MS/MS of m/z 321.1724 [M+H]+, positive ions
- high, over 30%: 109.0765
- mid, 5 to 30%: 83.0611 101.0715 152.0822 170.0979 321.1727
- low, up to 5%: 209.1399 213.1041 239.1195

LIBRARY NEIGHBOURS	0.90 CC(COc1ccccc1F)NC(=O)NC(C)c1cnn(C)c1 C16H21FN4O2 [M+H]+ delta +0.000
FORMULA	C16H21FN4O2
FRAGMENTS	170.0979 C9H13FNO+, 152.0822 C7H10N3O+, 109.0765 C6H9N2+, 101.0715 C4H9N2O+, 83.0611 C4H7N2+
SMILES	CC(CNC(=O)NC(C)c1cnn(C)c1)Oc1cccc(F)c1
INSTRUMENT	Bruker timsTOF Pro 2
COLLISION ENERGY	20 eV
CCS	170.7
